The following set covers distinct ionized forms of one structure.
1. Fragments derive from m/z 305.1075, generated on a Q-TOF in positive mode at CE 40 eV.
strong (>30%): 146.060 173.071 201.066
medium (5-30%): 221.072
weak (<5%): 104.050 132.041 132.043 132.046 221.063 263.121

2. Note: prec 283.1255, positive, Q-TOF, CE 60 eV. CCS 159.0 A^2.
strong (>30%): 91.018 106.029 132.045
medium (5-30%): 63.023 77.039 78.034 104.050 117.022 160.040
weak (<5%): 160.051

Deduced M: 282.1183 from 305.1075 as [M+Na]+, 282.1182 from 283.1255 as [M+H]+.
1. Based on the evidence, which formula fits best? C14H16F2N2O2
2. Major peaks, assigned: from the [M+Na]+ precursor, 221.072 C11H10FN2O2+; 201.066 C11H9N2O2+; 173.071 C10H9N2O+
3. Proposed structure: Cc1nc2c(C(=O)N(CC(F)F)C(C)C)cccc2o1
